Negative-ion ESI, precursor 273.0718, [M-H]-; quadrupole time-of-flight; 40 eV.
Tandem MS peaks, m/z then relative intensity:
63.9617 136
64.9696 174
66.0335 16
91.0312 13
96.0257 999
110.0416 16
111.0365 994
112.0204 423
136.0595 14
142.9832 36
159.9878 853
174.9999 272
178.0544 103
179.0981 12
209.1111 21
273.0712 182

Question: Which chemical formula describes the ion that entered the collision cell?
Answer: C11H14FN2O3S-
Question: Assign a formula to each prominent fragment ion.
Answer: 178.0544 C6H12NO3S-, 174.9999 C5H4FN2O2S-, 159.9878 C5H3FNO2S-, 96.0257 C5H3FN-, 64.9696 HO2S-, 63.9617 O2S-
Question: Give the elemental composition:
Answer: C11H15FN2O3S
Question: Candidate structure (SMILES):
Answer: CC(NS(=O)(=O)c1cncc(F)c1)C1CCCO1
